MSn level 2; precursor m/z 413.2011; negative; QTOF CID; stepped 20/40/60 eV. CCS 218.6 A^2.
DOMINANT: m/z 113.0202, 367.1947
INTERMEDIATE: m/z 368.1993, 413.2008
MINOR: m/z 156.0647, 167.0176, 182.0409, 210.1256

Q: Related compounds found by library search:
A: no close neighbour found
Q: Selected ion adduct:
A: [M+HCOO]-
Q: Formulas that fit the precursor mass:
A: C17H33FO5S (-1.0 ppm), C18H26F2N4O2 (+1.4 ppm), C21H25FN4O (+4.5 ppm), C14H33N4O3PS (+4.9 ppm), C16H34FN2O2PS (-9.1 ppm); 48 CHNOPSFCl formulas within 10 ppm
Q: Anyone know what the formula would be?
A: C18H26F2N4O2
Q: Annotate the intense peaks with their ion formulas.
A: 367.1947 C18H25F2N4O2-, 113.0202 C6H3F2-
Q: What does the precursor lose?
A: CH2O2 (formic acid from the adduct) to 367.1947
Q: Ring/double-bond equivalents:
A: 7
Q: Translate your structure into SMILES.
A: CC(NC(=O)NC1CCN(CC(=O)N(C)C)CC1)c1ccc(F)c(F)c1
